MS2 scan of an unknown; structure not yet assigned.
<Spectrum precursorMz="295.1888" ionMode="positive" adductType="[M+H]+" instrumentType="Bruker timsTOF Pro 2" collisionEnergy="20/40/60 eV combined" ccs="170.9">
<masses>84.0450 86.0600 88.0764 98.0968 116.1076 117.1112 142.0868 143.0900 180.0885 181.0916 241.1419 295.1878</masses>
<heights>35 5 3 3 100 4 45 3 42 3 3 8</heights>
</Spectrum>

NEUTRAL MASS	294.1804
FORMULA	C13H22N6O2
RDBE	6
GROUPS	urea
SMILES	CC1COCCCN1C(=O)NCc1nnnn1CC1CC1
